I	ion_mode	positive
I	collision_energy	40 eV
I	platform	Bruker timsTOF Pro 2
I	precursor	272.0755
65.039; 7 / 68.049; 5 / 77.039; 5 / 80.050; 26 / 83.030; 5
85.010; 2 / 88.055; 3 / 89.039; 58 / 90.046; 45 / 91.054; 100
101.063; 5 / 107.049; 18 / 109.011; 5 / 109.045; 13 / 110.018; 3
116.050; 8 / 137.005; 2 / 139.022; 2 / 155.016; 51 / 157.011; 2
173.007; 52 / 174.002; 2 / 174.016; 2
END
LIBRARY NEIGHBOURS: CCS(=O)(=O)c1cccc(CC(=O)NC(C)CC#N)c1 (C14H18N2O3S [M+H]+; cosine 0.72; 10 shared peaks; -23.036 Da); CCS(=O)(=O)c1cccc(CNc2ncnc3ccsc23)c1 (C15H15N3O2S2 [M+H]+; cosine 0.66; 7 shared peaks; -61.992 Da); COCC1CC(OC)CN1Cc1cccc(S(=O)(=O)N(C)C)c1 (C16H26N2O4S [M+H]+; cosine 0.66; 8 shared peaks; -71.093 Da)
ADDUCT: [M+H-CH3OH]+
NEUTRAL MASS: 303.0941
CANDIDATE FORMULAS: C13H18FNO4S (+1.3 ppm), C16H17NO3S (+5.0 ppm), C14H19F2NS2 (+5.7 ppm), C11H21ClF2NO2P (-7.3 ppm); 44 CHNOPSFCl formulas within 10 ppm
FORMULA: C13H18FNO4S
SMILES: COCc1cccc(S(=O)(=O)N2CC(F)CC2CO)c1
